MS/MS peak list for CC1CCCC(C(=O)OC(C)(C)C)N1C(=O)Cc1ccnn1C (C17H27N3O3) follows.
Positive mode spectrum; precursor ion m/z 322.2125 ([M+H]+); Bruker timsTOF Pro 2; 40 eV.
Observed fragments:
81.071 ... 3 <C6H9+>
95.061 ... 31 <C5H7N2+>
98.097 ... 76 <C6H12N+>
123.056 ... 35 <C6H7N2O+>
141.066 ... 100
142.087 ... 7 <C7H12NO2+>
144.102 ... 30 <C7H14NO2+>
266.151 ... 22 <C13H20N3O3+>
